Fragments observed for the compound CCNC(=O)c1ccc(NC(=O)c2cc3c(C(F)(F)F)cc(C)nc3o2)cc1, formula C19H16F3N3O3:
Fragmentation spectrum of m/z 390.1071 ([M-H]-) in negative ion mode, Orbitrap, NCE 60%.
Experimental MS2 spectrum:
[200.032,100]
[92.050,58] <C6H6N->
[152.031,55] <C8H4F2N->
[118.029,20] <C7H4NO->
[180.026,20]
[160.020,11]
[41.998,8] <CNO->
[132.025,7]
[140.014,3] <C9H2NO->
[112.019,2] <C8H2N->
[102.034,2] <C7H4N->
[153.015,2]
